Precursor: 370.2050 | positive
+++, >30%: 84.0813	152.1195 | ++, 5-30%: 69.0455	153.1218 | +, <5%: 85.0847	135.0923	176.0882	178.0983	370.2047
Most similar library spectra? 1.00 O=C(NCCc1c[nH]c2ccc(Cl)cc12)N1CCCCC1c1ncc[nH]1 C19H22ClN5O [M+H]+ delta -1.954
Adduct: [M+H]+
Formulas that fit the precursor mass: C20H24FN5O (+3.3 ppm), C16H29F2NO6 (+3.9 ppm), C18H34Cl2FNO (-6.6 ppm); 42 CHNOPSFCl formulas within 10 ppm
Determine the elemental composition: C20H24FN5O
So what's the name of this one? N-[2-(6-fluoro-1-methyl-1H-indol-3-yl)ethyl]-2-(1H-imidazol-2-yl)piperidine-1-carboxamide
Assigned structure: Cn1cc(CCNC(=O)N2CCCCC2c2ncc[nH]2)c2ccc(F)cc21
Instrument: Bruker timsTOF Pro 2
CE: 20/40/60 eV combined
Collision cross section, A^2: 181.5
